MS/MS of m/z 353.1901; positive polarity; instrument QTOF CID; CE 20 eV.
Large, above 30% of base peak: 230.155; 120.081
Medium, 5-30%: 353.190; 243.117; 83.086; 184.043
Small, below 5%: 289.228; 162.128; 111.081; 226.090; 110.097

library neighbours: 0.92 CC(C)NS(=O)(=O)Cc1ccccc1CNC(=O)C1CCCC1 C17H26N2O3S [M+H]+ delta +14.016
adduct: [M+H]+
candidate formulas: C18H28N2O3S (+2.2 ppm), C15H27ClF2N4O (-3.8 ppm), C15H24N6O4 (-8.7 ppm), C14H24N8OS (+9.8 ppm); 46 CHNOPSFCl formulas within 10 ppm
formula: C18H28N2O3S
fragments: 243.117 C11H19N2O2S+, 230.155 C15H20NO+, 184.043 C8H10NO2S+, 120.081 C8H10N+, 83.086 C6H11+
rdbe: 6
smiles: CC(C)NS(=O)(=O)Cc1ccccc1CNC(=O)C1CCCCC1
